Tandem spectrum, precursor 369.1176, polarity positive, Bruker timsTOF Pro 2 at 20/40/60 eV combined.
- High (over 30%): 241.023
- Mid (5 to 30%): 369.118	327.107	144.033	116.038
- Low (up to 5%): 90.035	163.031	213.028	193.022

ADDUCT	[M+H]+
NEUTRAL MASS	368.1096
FORMULA	C16H15F3N4O3
RDBE	10
GROUPS	amide; benzene ring; piperazine; trifluoromethyl
SMILES	CC(=O)N1CCN(C(=O)c2ccc(-c3noc(C(F)(F)F)n3)cc2)CC1
